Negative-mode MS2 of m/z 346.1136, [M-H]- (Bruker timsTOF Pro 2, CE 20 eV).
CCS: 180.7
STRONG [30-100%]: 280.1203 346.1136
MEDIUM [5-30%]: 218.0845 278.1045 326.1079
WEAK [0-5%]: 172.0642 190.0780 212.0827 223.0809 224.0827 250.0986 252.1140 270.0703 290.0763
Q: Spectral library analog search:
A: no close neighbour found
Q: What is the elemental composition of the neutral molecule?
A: C16H18FN5OS
Q: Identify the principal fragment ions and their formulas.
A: 326.1079 C16H16N5OS-, 280.1203 C15H14N5O-, 218.0845 C10H9FN5-
Q: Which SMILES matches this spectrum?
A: CSC1(C(=O)Nc2cc(-n3nnnc3C3CC3)ccc2F)CCC1
